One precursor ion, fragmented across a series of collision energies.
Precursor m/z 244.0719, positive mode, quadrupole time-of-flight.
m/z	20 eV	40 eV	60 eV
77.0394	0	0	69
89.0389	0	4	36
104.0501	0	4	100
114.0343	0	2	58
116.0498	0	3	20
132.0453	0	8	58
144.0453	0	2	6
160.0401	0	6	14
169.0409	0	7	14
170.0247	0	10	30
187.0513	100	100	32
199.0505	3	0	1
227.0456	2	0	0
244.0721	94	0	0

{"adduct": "[M+H]+", "fragments": "187.0513 C10H7N2O2+; 170.0247 C10H4NO2+; 169.0409 C10H5N2O+; 77.0394 C6H5+", "formula": "C12H9N3O3", "smiles": "NC(=O)Cn1cnc2c(oc3ccccc32)c1=O"}
